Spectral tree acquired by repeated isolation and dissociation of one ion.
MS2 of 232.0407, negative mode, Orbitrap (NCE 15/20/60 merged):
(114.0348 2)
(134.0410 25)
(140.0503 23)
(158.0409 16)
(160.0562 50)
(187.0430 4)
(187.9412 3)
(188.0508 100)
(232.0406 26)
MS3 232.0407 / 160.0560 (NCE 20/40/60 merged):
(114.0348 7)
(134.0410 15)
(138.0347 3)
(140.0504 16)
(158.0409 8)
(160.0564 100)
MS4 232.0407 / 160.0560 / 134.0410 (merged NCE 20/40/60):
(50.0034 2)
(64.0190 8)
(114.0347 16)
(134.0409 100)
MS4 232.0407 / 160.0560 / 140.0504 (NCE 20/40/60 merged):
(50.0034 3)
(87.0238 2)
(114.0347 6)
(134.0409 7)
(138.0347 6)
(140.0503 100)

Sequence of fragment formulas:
C12H7FNO3-, minus C2O3 gives C10H7FN-, minus C2H2 gives C8H5FN-
C12H7FNO3-, minus C2O3 gives C10H7FN-, minus FH gives C10H6N-
{"adduct": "[M-H]-", "formula": "C12H8FNO3", "name": "1-(4-fluorophenyl)-6-oxo-1,6-dihydropyridine-3-carboxylic acid", "smiles": "O=C(O)c1ccc(=O)n(-c2ccc(F)cc2)c1"}
